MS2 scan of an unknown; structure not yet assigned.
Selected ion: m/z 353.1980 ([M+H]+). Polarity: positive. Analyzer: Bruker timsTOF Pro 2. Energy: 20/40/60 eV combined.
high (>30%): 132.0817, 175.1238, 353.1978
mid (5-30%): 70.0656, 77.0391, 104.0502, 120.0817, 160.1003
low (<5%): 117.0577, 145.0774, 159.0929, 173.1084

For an [M+H]+ ion, the uncharged species has mass 353.1980 - 1.0073 = 352.1907 Da.
How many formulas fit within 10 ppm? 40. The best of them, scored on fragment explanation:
C13H24N10S +0.3 ppm, 100%
C20H24N4O2 +2.3 ppm, 100%
C25H24N2 -9.2 ppm, 100%
C16H20N10 +9.9 ppm, 100%
On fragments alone C20H24N4O2 and C25H24N2 are a draw. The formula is C20H24N4O2 (+2.3 ppm, RDBE 11).
Sub-formulas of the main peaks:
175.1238 C11H15N2+, loss of C9H10N2O2
160.1003 C10H12N2+, loss of C10H13N2O2
132.0817 C9H10N+, loss of C11H15N3O2
120.0817 C8H10N+, loss of C12H15N3O2
104.0502 C7H6N+, loss of C13H19N3O2
77.0391 C6H5+, loss of C14H20N4O2; phenyl
70.0656 C4H8N+, loss of C16H17N3O2
Q: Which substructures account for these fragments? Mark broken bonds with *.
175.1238 *CN1CCN(c2ccccc2)CC1
160.1003 *N1CCN(c2ccccc2)CC1
77.0391 *c1ccccc1
Verdict: CNC(=O)c1cccc(NC(=O)CN2CCN(c3ccccc3)CC2)c1 (formula C20H24N4O2).
